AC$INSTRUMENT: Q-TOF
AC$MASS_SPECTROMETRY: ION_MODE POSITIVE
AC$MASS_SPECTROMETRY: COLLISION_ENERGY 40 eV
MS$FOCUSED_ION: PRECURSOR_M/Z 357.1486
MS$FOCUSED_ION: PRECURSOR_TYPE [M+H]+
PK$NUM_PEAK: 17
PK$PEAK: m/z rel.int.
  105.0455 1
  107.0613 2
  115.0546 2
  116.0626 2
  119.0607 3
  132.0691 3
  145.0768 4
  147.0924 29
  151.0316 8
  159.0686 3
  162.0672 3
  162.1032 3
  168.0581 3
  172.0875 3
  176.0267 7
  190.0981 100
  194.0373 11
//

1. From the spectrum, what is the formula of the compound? C19H21ClN4O
2. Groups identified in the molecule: aniline nitrogen, urea, benzene ring, pyridine, pyrrolidine, aryl chloride
3. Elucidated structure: O=C(NC1CCN(c2ccccn2)C1)N1CCc2c(Cl)cccc2C1
